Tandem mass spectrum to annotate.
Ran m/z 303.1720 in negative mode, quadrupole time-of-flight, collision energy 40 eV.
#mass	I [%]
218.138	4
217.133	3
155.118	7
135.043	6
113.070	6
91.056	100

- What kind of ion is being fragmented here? [M-H]-
- Based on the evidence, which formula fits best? C17H24N2O3
- Can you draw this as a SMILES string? CCCN1CCCC1C(=O)NCCc1ccc(C(=O)O)cc1
